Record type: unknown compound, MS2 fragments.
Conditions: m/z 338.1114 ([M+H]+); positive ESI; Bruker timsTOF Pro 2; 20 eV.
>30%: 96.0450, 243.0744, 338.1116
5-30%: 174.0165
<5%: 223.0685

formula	C16H14F3N3O2
groups	amide; pyridine; pyrrolidine; trifluoromethyl
smiles	O=C(c1ccncc1C(F)(F)F)N1CCC(Oc2ccncc2)C1
name	4-[(3R)-3-(pyridin-4-yloxy)pyrrolidine-1-carbonyl]-3-(trifluoromethyl)pyridine
